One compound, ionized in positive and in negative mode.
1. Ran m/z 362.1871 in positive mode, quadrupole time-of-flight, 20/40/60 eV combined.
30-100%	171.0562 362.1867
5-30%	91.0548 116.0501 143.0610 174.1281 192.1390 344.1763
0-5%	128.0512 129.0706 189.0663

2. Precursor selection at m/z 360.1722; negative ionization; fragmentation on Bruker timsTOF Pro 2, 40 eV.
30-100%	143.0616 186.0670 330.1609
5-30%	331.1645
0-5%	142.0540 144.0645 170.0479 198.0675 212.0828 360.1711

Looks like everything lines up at 361.1798 from 362.1871 as [M+H]+, 361.1795 from 360.1722 as [M-H]- neutral.
Elemental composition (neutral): C22H23N3O2. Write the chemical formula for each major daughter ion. from the [M+H]+ precursor, 344.1763 C22H22N3O+, 174.1281 C12H16N+, 171.0562 C10H7N2O+, 143.0610 C9H7N2+, 91.0548 C7H7+. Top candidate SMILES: O=C(c1c[nH]c(-c2ccccc2)n1)N1CCCC(CO)(c2ccccc2)C1.
